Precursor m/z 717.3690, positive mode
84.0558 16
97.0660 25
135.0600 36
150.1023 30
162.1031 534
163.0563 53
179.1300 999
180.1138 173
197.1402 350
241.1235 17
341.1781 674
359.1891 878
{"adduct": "[2M+H]+", "formula": "C19H23FN4O2", "groups": "amide, alcohol, benzene ring, aryl fluoride", "smiles": "Cn1cnnc1C1CC(O)C(CNC(=O)CC=Cc2cccc(F)c2)C1", "instrument": "Bruker timsTOF Pro 2", "collision_energy": "60 eV", "ccs": "246.0"}
